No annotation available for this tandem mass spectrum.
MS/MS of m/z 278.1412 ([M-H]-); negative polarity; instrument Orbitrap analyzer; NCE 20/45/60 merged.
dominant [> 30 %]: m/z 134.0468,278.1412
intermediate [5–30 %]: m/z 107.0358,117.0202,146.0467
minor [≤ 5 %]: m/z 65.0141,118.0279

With [M-H]- as the ion type, we get M = 278.1412 + 1.0073 = 279.1485.
Candidates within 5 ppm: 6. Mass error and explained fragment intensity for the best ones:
C16H17N5 +0.3 ppm, 100%
C8H18F5N5 +0.9 ppm, 3%
C12H22FNO5 +1.0 ppm, 0%
C8H21N7O2S +2.6 ppm, 2%
C13H18FN5O -3.8 ppm, 100%
Tie-break: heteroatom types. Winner C16H17N5 (+0.3 ppm, RDBE 11); runner-up C13H18FN5O needs more element kinds.
Which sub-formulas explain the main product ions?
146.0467 C6H4N5-, loss of C10H12
134.0468 C5H4N5-, loss of C11H12
118.0279 C5H2N4-, loss of C11H14N
117.0202 C5HN4-, loss of C11H15N
Matched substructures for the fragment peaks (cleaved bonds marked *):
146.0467 *CNc1ncnc2[nH]ncc12
134.0468 *Nc1ncnc2[nH]ncc12
118.0279 *c1ncnc2[nH]ncc12
117.0202 *c1ncnc2[nH]ncc12
Correct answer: c1ccc2c(c1)CCCC2CNc1ncnc2[nH]ncc12 with formula C16H17N5
